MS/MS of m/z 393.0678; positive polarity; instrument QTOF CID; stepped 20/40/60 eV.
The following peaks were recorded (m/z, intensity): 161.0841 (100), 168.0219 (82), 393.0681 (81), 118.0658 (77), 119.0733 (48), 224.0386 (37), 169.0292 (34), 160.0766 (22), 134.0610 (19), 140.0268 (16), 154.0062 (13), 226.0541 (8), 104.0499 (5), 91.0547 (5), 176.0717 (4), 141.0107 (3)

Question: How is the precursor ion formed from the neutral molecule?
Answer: [M+H]+
Question: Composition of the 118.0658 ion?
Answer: C8H8N+
Question: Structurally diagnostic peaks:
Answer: 91.0547 = benzyl/tropylium
Question: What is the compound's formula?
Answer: C18H17ClN2O4S
Question: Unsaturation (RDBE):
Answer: 11
Question: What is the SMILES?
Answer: CC(=O)N1CCc2cc(S(=O)(=O)N3CCOc4ccc(Cl)cc43)ccc21
